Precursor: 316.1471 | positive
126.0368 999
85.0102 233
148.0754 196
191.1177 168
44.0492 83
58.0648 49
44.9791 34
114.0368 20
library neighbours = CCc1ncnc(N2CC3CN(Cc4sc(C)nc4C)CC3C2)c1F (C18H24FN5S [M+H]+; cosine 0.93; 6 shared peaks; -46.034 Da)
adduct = [M+H]+
formula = C17H21N3OS
groups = tertiary amine, pyridine, piperidine, thiazole
smiles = Cc1nc(C)c(CN2CC3CC(C2)c2cccc(=O)n2C3)s1
instrument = Orbitrap ID-X
collision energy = 60% (normalized)
